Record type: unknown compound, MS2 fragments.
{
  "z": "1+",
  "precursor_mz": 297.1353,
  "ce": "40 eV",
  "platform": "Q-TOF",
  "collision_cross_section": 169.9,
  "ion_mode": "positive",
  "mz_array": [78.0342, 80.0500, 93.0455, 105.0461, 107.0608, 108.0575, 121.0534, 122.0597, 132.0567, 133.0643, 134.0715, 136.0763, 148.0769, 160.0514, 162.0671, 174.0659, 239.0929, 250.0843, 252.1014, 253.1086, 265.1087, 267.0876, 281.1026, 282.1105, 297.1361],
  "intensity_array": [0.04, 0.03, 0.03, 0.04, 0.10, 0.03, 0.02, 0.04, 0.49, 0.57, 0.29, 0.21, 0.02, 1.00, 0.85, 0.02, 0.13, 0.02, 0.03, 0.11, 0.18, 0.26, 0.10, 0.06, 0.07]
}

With [M+H]+ as the ion type, we get M = 297.1353 - 1.0073 = 296.1280.
Mass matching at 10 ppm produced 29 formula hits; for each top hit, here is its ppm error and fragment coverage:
C13H17FN4O3 -1.5 ppm, 97%
C16H16N4O2 +2.4 ppm, 100%
C14H21N2O3P -3.2 ppm, 100%
C15H21ClN2O2 -3.8 ppm, 100%
C9H13FN10O +7.6 ppm, 100%
Parsimony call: C16H16N4O2 (+2.4 ppm, RDBE 11) beats C14H21N2O3P, which covers the fragments equally but needs more heteroatom kinds.
Reading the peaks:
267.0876 C14H11N4O2+, loss of C2H6
265.1087 C15H13N4O+, loss of methanol (CH4O)
253.1086 C14H13N4O+, loss of C2H4O
239.0929 C13H11N4O+, loss of C3H6O
162.0671 C8H8N3O+, loss of C8H9NO
160.0514 C8H6N3O+, loss of C8H11NO
136.0763 C8H10NO+, loss of C8H7N3O
134.0715 C7H8N3+, loss of C9H9NO2
132.0567 C7H6N3+, loss of C9H11NO2
Fragment-to-structure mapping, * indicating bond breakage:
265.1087 *c1ccc(N(C)C(=O)c2cnc3c(cnn3C)c2)cc1
162.0671 *C(=O)c1cnc2c(cnn2C)c1
160.0514 *C(=O)c1cnc2c(cnn2C)c1
136.0763 *N(C)c1ccc(OC)cc1
The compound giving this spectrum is N-(4-methoxyphenyl)-N,1-dimethyl-1H-pyrazolo[3,4-b]pyridine-5-carboxamide, C16H16N4O2, SMILES COc1ccc(N(C)C(=O)c2cnc3c(cnn3C)c2)cc1.
